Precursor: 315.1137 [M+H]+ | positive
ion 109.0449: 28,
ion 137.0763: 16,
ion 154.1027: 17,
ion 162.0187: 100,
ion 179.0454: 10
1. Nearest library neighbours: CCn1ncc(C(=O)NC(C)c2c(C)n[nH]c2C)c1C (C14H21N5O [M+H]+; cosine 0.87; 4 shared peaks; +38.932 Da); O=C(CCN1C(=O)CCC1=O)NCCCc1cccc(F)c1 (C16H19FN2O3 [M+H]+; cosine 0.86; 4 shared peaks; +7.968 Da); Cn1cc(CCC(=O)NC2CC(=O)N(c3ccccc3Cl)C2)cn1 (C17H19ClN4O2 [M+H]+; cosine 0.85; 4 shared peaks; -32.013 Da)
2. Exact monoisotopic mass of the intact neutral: 314.1067
3. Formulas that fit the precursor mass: C14H20Cl2N4 (-0.2 ppm), C17H15FN2O3 (-0.8 ppm), C14H19ClF4O (+1.2 ppm), C10H15FN8OS (-3.0 ppm); 29 CHNOPSFCl formulas within 5 ppm
4. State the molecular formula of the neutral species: C17H15FN2O3
5. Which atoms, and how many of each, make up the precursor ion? C17H16FN2O3+
6. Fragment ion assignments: 162.0187 C8H4NO3+; 154.1027 C9H13FN+; 109.0449 C7H6F+
7. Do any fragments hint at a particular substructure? 109.0449 = fluorobenzyl
8. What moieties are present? amide; benzene ring; aryl fluoride
9. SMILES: CC(CNC(=O)c1cccc2[nH]c(=O)oc12)c1cccc(F)c1
10. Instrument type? Orbitrap ID-X
11. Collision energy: NCE 30
